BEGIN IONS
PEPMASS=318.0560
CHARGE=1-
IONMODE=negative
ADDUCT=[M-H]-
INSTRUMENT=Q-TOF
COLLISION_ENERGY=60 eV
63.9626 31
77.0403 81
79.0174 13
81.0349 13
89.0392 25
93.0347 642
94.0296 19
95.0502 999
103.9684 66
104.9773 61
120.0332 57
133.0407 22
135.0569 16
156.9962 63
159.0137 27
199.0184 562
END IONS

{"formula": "C14H13N3O4S", "groups": "aniline nitrogen; sulfonamide; benzene ring; furan", "smiles": "Cc1cc(S(=O)(=O)Nc2nnc(-c3ccccc3)o2)c(C)o1"}
